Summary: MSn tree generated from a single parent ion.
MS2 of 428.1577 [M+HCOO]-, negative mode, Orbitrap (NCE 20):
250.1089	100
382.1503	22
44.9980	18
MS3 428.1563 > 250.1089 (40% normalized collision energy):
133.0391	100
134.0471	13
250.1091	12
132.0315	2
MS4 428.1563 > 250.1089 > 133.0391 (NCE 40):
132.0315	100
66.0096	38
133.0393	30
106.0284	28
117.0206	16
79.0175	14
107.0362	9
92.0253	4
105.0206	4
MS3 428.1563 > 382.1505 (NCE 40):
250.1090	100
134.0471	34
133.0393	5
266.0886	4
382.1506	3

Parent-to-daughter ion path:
C20H22N5O6- -(CH2O2)-> C19H20N5O4-
Formula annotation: C19H21N5O4
Assign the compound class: Purine nucleosides
In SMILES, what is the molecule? OCC1OC(n2cnc3c(NC4CCc5ccccc54)ncnc32)C(O)C1O
